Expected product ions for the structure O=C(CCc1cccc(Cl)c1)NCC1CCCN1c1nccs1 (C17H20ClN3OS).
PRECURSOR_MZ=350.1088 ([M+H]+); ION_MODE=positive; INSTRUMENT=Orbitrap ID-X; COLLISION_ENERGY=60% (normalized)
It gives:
ms2 = [
    (67.0538, 8),
    (84.0804, 5),
    (86.0055, 4),
    (103.0539, 6),
    (113.0164, 89),
    (139.0315, 50),
    (167.0637, 100),
    (184.0904, 5)
]
